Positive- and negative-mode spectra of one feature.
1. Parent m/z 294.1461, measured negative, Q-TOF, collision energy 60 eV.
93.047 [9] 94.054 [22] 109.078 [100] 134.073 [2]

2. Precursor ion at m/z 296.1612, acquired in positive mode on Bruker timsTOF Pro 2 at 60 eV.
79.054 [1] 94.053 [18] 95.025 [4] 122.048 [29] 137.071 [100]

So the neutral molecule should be 295.1534 from 294.1461 as [M-H]-; 295.1539 from 296.1612 as [M+H]+.
Formula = C14H21N3O4
Fragments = from the [M+H]+ precursor, 137.071 C7H9N2O+; 122.048 C6H6N2O+; 94.053 C5H6N2+
Smiles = CCn1nc(C(C)C)cc1C(=O)N1CCOC(C(=O)O)C1
